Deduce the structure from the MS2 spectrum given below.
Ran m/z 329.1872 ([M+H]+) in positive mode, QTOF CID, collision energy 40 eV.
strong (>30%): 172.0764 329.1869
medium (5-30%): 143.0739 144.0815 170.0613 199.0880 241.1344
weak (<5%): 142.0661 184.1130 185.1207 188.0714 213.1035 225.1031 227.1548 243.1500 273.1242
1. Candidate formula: C19H24N2O3
2. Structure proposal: COCC1CN(C(=O)c2ccc3nc(C)ccc3c2)CC(C)(C)O1
